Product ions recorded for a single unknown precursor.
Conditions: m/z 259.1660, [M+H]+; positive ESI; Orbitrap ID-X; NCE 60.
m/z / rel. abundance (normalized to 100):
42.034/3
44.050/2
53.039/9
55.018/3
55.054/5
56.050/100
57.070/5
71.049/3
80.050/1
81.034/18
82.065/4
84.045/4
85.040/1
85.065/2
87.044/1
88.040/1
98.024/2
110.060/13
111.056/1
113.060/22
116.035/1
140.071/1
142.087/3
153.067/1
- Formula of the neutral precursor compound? C12H22N2O4
- Output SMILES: C1C(C(=O)OC)C(N)CCN1C(=O)OC(C)(C)C
